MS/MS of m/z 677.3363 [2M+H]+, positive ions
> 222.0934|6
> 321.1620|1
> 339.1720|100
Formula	C17H23FN2O4
Instrument	Bruker timsTOF Pro 2
Collision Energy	20 eV
Ccs	262.5
